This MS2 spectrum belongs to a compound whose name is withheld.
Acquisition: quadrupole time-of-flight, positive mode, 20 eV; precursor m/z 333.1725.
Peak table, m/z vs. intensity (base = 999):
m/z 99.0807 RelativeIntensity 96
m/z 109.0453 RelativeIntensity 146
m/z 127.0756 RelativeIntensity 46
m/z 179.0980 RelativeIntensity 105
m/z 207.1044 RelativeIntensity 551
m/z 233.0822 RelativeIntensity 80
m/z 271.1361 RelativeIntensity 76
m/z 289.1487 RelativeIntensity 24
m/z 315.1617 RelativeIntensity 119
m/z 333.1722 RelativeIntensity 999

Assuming [M+H]+, what neutral mass results? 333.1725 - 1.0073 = 332.1652 Da.
Filtering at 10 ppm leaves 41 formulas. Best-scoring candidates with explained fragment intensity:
C8H23F2N8O2P +0.8 ppm, 92%
C17H21FN4O2 +1.1 ppm, 92%
C15H26FN2O3P -3.9 ppm, 76%
C10H18F2N10O +5.8 ppm, 79%
C13H17FN10 +9.2 ppm, 71%
Rather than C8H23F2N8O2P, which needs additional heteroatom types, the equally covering C17H21FN4O2 is selected (+1.1 ppm, RDBE 9).
What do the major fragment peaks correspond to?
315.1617 C17H20FN4O+, loss of water (H2O)
271.1361 C15H16FN4+, loss of C2H6O2
207.1044 C10H12FN4+, loss of C7H10O2
127.0756 C7H11O2+, loss of C10H11FN4
109.0453 C7H6F+, loss of C10H16N4O2; fluorobenzyl
99.0807 C6H11O+, loss of C11H11FN4O
Fragment-to-structure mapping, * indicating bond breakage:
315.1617 *CCCC(C(=O)Nc1nnn(Cc2ccccc2F)c1C)C(*)C
207.1044 *Nc1nnn(Cc2ccccc2F)c1C
127.0756 *C(=O)C1CCCOC1C
109.0453 *Cc1ccccc1F
Compound: c1(NC(=O)C2CCCOC2C)nnn(Cc2ccccc2F)c1C; Formula: C17H21FN4O2
Stereochemistry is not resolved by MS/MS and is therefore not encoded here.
